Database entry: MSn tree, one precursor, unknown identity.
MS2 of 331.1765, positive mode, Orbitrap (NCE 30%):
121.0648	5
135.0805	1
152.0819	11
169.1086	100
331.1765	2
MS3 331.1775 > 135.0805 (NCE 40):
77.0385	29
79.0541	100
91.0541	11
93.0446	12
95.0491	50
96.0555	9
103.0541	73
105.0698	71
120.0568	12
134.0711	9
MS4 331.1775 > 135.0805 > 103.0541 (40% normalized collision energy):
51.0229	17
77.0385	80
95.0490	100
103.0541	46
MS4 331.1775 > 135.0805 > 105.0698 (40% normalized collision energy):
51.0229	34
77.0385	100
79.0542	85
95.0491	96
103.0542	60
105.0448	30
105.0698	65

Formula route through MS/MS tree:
C17H23N4O3+ -(C8H12N4O2)-> C9H11O+ -(CH4O)-> C8H7+
C17H23N4O3+ -(C8H12N4O2)-> C9H11O+ -(CH2O)-> C8H9+
Precursor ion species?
[M+H]+
Which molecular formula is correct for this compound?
C17H22N4O3
In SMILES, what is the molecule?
COc1ccccc1CCC(=O)NCc1nnc2n1CCOCC2
